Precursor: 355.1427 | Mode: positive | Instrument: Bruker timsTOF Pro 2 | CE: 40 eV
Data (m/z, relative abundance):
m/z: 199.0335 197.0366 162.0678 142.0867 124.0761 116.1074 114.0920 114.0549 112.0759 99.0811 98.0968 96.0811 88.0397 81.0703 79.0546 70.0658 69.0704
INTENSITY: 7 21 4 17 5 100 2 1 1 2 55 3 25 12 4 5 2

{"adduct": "[M+H]+", "formula": "C17H23ClN2O4", "smiles": "O=C(NCCc1cc(Cl)c2c(c1)OCCO2)N1CCCC(CO)C1"}
